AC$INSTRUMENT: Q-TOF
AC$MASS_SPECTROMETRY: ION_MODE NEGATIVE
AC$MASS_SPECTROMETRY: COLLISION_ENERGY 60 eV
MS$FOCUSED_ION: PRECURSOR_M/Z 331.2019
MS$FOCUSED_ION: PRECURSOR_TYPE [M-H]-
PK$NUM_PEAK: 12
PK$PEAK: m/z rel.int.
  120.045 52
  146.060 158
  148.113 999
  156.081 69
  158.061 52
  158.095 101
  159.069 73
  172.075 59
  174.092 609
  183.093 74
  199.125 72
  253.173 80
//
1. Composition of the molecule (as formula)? C19H28N2O3
2. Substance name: rac-2-[(4aR,8aR)-octahydropyrano[3,4-b][1,4]oxazin-1-yl]-N-[2-methyl-6-(propan-2-yl)phenyl]acetamide
3. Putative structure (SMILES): C1COC2COCCC2N1CC(=O)Nc1c(C)cccc1C(C)C
